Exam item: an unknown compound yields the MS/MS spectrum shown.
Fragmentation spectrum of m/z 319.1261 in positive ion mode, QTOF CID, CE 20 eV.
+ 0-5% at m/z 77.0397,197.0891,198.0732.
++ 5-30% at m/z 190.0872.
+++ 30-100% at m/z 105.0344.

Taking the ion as [M+H]+, the neutral mass is 319.1261 - 1.0073 = 318.1188 Da.
Mass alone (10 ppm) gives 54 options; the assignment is C17H16F2N2O2, error +2.6 ppm, RDBE 10.
Peak-by-peak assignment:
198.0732 C10H10F2NO+, loss of C7H7NO
197.0891 C10H11F2N2+, loss of C7H6O2
190.0872 C11H12NO2+, loss of C6H5F2N
Annotated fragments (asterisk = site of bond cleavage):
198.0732 *CCCC(=O)Nc1c(F)cccc1F
190.0872 *C(=O)CCCNC(=O)c1ccccc1
Conclusion: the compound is c1(C(=O)NCCCC(=O)Nc2c(F)cccc2F)ccccc1, formula C17H16F2N2O2.
